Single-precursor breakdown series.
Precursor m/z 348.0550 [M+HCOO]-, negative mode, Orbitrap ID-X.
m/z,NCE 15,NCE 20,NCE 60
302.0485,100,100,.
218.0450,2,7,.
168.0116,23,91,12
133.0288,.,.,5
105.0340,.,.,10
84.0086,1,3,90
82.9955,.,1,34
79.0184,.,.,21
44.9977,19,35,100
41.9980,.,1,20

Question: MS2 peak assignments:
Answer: 302.0485 C15H12NO4S-; 168.0116 C7H6NO2S-; 84.0086 C3H2NO2-; 82.9955 C4H3S-; 79.0184 C5H3O-; 41.9980 CNO-
Question: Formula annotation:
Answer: C15H13NO4S
Question: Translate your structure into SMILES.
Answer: O=C(NCC(O)c1ccc(-c2ccco2)o1)c1cccs1
